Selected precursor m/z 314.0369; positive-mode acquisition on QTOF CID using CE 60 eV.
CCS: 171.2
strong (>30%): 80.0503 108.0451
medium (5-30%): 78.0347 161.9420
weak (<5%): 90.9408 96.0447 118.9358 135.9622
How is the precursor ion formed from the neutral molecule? [M+H]+. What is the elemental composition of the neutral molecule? C12H12ClN3O3S. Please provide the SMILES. CCOc1ncccc1CNC(=O)c1snc(O)c1Cl.
